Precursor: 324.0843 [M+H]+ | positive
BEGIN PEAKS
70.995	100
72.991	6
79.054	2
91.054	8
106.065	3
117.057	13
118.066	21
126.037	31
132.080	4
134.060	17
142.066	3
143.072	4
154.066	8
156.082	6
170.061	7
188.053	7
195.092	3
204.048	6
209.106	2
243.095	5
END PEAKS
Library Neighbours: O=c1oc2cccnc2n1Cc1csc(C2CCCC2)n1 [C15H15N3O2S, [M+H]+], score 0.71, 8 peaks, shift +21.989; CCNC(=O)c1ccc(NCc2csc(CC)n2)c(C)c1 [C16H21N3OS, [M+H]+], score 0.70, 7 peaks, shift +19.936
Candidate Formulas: C14H17N3O2S2 (+2.5 ppm), C12H14N5O4P (-4.1 ppm), C22H10FNO (+7.4 ppm), C14H9F4N5 (-7.4 ppm), C9H17F3NO6P (+7.6 ppm); 72 CHNOPSFCl formulas within 10 ppm
Formula: C14H17N3O2S2
Fragments: 243.095 C14H15N2S+; 126.037 C6H8NS+; 118.066 C8H8N+; 117.057 C8H7N+; 91.054 C7H7+
Diagnostic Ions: 91.054 = benzyl/tropylium
Smiles: CCc1nc(CN2CCc3cc(S(N)(=O)=O)ccc32)cs1
Name: 1-[(2-ethyl-1,3-thiazol-4-yl)methyl]-2,3-dihydro-1H-indole-5-sulfonamide
Instrument: Bruker timsTOF Pro 2
Collision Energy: 60 eV
Ccs: 176.3
